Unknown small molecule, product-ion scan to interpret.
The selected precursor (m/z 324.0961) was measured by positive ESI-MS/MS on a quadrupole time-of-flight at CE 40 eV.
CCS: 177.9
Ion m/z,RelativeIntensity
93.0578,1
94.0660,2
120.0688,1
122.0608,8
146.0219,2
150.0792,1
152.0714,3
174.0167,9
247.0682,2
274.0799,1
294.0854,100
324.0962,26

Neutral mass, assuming [M+H]+: 324.0961 - 1.0073 = 323.0888 Da.
Searched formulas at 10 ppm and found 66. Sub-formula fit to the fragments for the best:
C10H10FN9O3 -0.7 ppm, 100%
C12H13F4N3O3 -1.5 ppm, 100%
C15H12F3N3O2 +2.0 ppm, 100%
C13H9N9O2 +2.8 ppm, 100%
Fragment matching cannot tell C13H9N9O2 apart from C15H12F3N3O2; the correct formula is C15H12F3N3O2 (+2.0 ppm, RDBE 10).
Observed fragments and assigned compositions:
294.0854 C14H11F3N3O+, loss of formaldehyde (CH2O)
174.0167 C7H3F3NO+, loss of C8H10N2O
Correct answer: O=C(Nc1cnc2c(c1)COCC2)c1ccc(C(F)(F)F)nc1 with formula C15H12F3N3O2
